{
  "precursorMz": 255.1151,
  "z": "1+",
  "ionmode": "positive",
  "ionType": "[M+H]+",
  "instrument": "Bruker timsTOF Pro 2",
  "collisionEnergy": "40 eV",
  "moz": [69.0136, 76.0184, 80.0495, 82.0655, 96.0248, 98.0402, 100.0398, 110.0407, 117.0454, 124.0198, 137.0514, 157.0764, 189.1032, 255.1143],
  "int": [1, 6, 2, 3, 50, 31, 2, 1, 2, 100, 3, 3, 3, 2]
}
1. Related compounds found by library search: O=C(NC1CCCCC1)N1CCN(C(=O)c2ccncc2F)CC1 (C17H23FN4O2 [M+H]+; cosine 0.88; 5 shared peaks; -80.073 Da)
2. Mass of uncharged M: 254.1067
3. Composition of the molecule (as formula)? C12H15FN2O3
4. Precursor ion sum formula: C12H16FN2O3+
5. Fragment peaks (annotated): 137.0514 C7H6FN2+; 124.0198 C6H3FNO+; 98.0402 C5H5FN+; 96.0248 C5H3FN+; 76.0184 C5H2N+
6. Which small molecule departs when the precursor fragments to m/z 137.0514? C5H10O3
7. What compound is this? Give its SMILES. COC1CC(CO)N(C(=O)c2ccncc2F)C1
